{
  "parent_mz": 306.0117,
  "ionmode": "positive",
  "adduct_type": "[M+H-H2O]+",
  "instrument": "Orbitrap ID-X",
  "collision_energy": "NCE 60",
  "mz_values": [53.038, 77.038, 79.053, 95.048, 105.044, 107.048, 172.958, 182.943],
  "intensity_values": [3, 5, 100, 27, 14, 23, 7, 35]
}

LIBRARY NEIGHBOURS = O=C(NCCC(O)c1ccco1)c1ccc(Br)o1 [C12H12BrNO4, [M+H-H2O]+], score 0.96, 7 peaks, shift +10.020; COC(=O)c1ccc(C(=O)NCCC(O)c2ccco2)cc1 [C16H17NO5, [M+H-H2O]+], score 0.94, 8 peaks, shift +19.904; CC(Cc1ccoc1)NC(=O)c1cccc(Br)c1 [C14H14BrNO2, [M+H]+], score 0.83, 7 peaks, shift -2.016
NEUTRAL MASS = 323.0157
FORMULA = C14H14BrNO3
PRECURSOR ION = C14H13BrNO2+
FRAGMENTS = 182.943 C7H4BrO+, 95.048 C6H7O+, 79.053 C6H7+
SMILES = c1cocc1C(O)CCNC(=O)c1cccc(Br)c1
